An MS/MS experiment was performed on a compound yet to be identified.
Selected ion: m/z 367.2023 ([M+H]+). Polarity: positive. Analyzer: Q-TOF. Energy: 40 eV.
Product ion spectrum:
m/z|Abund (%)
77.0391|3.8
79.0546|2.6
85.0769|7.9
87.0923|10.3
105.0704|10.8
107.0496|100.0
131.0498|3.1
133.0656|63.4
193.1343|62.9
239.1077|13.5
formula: C22H26N2O3
smiles: O=C(CC1CCOc2ccccc21)N1CCN(Cc2cccc(O)c2)CC1
